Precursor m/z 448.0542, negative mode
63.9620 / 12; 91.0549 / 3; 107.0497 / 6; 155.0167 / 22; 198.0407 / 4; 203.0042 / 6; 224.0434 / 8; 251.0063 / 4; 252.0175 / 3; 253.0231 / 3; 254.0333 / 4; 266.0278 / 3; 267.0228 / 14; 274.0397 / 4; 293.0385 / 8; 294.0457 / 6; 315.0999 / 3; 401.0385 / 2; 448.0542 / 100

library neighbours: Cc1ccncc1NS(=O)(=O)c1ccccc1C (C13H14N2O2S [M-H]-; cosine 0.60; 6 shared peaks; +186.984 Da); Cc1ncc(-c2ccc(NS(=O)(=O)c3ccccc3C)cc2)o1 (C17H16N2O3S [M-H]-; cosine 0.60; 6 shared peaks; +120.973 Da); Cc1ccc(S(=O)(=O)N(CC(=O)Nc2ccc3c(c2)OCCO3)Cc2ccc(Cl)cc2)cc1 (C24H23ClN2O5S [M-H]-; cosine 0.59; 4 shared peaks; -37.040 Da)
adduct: [M-H]-
formula: C18H13F6N3O2S
groups: aniline nitrogen; sulfonamide; benzene ring; pyrazole; trifluoromethyl
smiles: Cc1ccc(S(=O)(=O)Nc2ccc(-n3nc(C(F)(F)F)cc3C(F)(F)F)cc2)cc1
name: Pyr10
instrument: Orbitrap ID-X
collision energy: merged NCE 20/60
